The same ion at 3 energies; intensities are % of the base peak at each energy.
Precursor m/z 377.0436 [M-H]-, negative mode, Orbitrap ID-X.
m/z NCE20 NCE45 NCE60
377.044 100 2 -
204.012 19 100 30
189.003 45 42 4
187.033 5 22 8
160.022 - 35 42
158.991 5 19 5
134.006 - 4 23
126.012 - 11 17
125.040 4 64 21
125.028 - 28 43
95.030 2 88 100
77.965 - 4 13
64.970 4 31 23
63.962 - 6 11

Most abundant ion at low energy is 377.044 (C17H14FN2O3S2-); at high energy it is 95.030 (C6H4F-).
List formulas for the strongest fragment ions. 189.003 C7H6FO3S-; 95.030 C6H4F-; 77.965 NO2S-; 64.970 HO2S-; 63.962 O2S-
Anyone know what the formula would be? C17H15FN2O3S2
Elucidated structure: c1cc(OC)c(S(=O)(=O)NCc2cccnc2-c2ccsc2)cc1F
